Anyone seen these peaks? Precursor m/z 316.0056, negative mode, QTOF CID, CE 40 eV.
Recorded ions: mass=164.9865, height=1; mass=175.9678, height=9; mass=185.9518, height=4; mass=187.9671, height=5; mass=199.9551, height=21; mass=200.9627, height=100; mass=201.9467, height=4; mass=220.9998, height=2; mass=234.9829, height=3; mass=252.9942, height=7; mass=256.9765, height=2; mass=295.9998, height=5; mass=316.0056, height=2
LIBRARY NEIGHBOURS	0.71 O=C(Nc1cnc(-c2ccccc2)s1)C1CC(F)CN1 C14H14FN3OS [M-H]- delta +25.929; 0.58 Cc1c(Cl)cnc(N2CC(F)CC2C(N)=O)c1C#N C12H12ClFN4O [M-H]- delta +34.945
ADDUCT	[M-H]-
CANDIDATE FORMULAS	C12H10Cl2FN3O2 (-1.7 ppm), C14H9ClN3O2P (+2.5 ppm), C9H11F3NO4PS (+9.5 ppm); 78 CHNOPSFCl formulas within 10 ppm
FORMULA	C12H10Cl2FN3O2
SMILES	NC(=O)C1CC(F)CN1c1nc2cc(Cl)cc(Cl)c2o1
